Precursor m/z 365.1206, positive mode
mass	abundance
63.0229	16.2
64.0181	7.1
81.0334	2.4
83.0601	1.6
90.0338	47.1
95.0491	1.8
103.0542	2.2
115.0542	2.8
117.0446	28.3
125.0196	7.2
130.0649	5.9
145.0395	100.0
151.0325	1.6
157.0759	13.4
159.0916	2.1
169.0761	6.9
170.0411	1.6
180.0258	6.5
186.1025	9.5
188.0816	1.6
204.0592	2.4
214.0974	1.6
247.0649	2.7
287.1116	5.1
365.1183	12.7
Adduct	[M+H]+
Formula	C20H14F2N4O
Smiles	O=C(c1cc2c(F)ccc(F)c2[nH]1)N1Cc2cnn(-c3ccccc3)c2C1
Instrument	Orbitrap ID-X, MSn scans merged into one pseudo-MS2
Collision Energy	NCE 20/40/45/60 merged
